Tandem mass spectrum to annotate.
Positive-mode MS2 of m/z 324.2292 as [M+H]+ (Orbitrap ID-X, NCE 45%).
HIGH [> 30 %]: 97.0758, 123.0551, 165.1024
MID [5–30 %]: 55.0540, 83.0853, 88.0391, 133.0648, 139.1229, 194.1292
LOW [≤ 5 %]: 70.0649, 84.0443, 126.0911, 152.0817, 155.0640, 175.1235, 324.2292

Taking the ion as [M+H]+, the neutral mass is 324.2292 - 1.0073 = 323.2219 Da.
7 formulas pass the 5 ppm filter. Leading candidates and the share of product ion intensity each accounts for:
C10H29N9OS +1.1 ppm, 29%
C17H29N3O3 +3.2 ppm, 99%
C15H31F2N3S +3.9 ppm, 27%
C15H26FN7 -4.5 ppm, 27%
Record: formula C17H29N3O3; mass accuracy +3.2 ppm; RDBE 5; chosen by fragment support.
The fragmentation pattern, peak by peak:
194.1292 C10H16N3O+, loss of C7H14O2
165.1024 C9H13N2O+, loss of C8H17NO2
139.1229 C8H15N2+, loss of C9H15NO3
123.0551 C6H7N2O+, loss of C11H23NO2
97.0758 C5H9N2+, loss of C12H21NO3
83.0853 C6H11+, loss of C11H19N3O3
55.0540 C4H7+, loss of C13H23N3O3
Pieces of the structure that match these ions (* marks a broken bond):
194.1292 *CNC(=O)c1c(C)nn(CCC)c1C
165.1024 *C(=O)c1c(C)nn(CCC)c1C
139.1229 *c1c(C)nn(CCC)c1C
123.0551 *C(=O)c1c(C)nn(*)c1C
Output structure CCCn1nc(C)c(C(=O)NCC(CC)(CC)C(=O)OC)c1C, formula C17H29N3O3.
